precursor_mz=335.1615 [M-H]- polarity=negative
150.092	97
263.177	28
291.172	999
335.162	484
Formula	C17H24N2O5
Precursor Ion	C17H23N2O5-
Fragments	291.172 C16H23N2O3-; 150.092 C9H12NO-
Groups	carboxylic acid, amide, pyridine
Smiles	CC(C)Cc1cc(C(=O)NC(C(=O)O)C2CCCOC2)cc(O)n1
Name	2-{[2-hydroxy-6-(2-methylpropyl)pyridin-4-yl]formamido}-2-(oxan-3-yl)acetic acid
Instrument	Bruker timsTOF Pro 2
Collision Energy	20 eV
Ccs	191.2
